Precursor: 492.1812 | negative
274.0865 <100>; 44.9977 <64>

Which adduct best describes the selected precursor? [M+HCOO]-. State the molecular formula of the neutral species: C22H29N3O5S. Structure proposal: c1cc(-c2ccc(C(=O)N(CC(=O)NC)CC3CCN(S(C)(=O)=O)C3)o2)ccc1CC. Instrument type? Orbitrap ID-X. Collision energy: 20% (normalized).
